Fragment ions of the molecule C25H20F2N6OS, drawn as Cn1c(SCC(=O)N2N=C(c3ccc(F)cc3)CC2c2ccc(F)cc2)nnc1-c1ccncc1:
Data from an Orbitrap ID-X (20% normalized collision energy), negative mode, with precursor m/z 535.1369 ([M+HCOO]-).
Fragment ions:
Intense (above 30% of base peak):
231.0338
Moderate (5-30%):
489.1315 [C25H19F2N6OS-]; 191.0390; 44.9977
Faint (below 5%):
203.0389
